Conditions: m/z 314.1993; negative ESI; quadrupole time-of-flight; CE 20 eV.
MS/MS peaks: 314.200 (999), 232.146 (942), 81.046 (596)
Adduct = [M-H]-
Formula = C17H25N5O
Fragments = 232.146 C13H18N3O-; 81.046 C4H5N2-
Rdbe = 8
Smiles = CCCc1cc(C(=O)N2CCCCC2Cn2cc(C)cn2)[nH]n1
